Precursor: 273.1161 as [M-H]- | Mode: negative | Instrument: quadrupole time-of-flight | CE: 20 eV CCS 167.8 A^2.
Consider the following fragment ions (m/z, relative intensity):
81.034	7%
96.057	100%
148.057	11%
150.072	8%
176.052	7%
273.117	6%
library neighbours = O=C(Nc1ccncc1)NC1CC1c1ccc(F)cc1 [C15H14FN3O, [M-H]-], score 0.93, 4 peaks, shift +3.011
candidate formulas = C14H15FN4O (+1.4 ppm), C13H22O4S (-1.8 ppm), C10H20F2O6 (+2.1 ppm), C13H19FO5 (+6.3 ppm); 21 CHNOPSFCl formulas within 10 ppm
formula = C14H15FN4O
fragments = 150.072 C9H9FN-; 148.057 C9H7FN-; 96.057 C4H6N3-
groups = urea, benzene ring, pyrazole, aryl fluoride
smiles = Cn1nccc1NC(=O)NC1CC1c1ccc(F)cc1
